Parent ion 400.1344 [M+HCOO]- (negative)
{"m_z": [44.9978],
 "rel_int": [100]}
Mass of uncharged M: 355.1366. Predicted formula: C16H22FN3O3S. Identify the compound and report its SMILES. O=C(NC1CCC1)N1CCCN(S(=O)(=O)c2ccc(F)cc2)CC1. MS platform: Orbitrap ID-X. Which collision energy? NCE 15/20/60 merged.
